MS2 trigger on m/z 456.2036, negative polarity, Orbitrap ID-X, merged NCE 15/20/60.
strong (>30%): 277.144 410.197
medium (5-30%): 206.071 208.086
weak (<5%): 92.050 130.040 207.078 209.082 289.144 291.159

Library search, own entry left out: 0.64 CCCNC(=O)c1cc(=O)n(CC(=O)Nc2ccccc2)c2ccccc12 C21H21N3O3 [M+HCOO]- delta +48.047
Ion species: [M+HCOO]-
Q: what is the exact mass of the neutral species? 411.2059
Candidate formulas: C25H25N5O (-1.2 ppm), C16H31ClFN5O4 (+1.3 ppm), C17H32ClF2N5S (+4.6 ppm), C14H28ClF2N9O (-4.7 ppm); 34 CHNOPSFCl formulas within 5 ppm
What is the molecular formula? C25H25N5O
What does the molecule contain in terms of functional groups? amide, benzene ring, piperidine, pyrimidine
Connectivity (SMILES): O=C(Cn1cc(-c2ccccc2)c2ncnc(N3CCCCC3)c21)Nc1ccccc1
Can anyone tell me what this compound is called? N-PHENYL-2-[7-PHENYL-4-(PIPERIDIN-1-YL)-5H-PYRROLO[3,2-D]PYRIMIDIN-5-YL]ACETAMIDE
